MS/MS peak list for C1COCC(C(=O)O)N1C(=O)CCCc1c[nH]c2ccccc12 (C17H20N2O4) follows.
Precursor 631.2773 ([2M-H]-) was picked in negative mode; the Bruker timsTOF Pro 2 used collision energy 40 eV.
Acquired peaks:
strong (>30%): 271.146 [C16H19N2O2-] 315.136 [C17H19N2O4-]
medium (5-30%): 130.051 [C5H8NO3-] 130.055 184.079 202.086
